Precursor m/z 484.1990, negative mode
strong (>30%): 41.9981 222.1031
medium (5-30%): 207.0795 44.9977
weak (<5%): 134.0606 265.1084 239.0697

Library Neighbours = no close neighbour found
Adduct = [M+HCOO]-
Formula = C26H25N5O2
Fragments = 265.1084 C15H13N4O-; 222.1031 C14H12N3-; 134.0606 C8H8NO-; 41.9981 CNO-
Diagnostic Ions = 41.9981 = cyanate
Rdbe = 17
Smiles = O=C(C)N1CCC(NC(=O)c2cc(-c3ccccc3)nc3c2c(C)nn3C)c2ccccc21
Instrument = Orbitrap ID-X
Collision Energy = NCE 60
